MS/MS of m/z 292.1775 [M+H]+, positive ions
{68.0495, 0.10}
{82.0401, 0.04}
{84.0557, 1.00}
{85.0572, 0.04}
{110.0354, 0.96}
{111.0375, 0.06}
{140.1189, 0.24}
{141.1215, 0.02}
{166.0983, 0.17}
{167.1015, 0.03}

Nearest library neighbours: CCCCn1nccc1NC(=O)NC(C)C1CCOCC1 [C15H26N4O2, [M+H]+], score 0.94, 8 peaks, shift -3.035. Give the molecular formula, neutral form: C14H21N5O2. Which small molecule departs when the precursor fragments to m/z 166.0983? C6H10N2O. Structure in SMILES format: CCCCn1nccc1NC(=O)NCc1c(C)noc1C. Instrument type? Bruker timsTOF Pro 2. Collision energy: 40 eV. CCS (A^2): 168.9.
